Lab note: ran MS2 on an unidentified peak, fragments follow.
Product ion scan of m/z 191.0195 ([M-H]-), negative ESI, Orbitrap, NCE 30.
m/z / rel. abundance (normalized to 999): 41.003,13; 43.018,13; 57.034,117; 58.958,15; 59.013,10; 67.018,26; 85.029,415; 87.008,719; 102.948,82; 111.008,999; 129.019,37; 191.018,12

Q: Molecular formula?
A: C6H8O7
Q: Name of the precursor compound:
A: citric acid
Q: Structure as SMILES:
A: O=C(O)CC(O)(CC(=O)O)C(=O)O
